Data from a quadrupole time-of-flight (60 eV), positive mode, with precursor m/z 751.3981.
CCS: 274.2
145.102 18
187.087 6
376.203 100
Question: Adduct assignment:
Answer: [2M+H]+
Question: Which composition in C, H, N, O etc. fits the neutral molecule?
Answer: C23H25N3O2
Question: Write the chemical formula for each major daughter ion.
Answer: 376.203 C23H26N3O2+; 187.087 C11H11N2O+; 145.102 C11H13+
Question: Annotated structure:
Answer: Cc1ccc(C(C(=O)NCc2cc(=O)n(-c3ccccc3)n2C)C2CC2)cc1
